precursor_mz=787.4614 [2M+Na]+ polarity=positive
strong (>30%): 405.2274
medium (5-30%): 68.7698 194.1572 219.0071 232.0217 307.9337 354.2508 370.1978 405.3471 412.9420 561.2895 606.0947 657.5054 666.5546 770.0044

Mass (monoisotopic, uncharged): 382.2369
What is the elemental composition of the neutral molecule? C22H30N4O2
Composition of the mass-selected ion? C44H60N8NaO4+
Q: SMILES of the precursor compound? CCn1cc(C2OCCC2C(=O)N2CCN(C(C)C)c3ccccc3C2)cn1
Instrument: Bruker timsTOF Pro 2
Which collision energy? 60 eV
CCS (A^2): 282.7
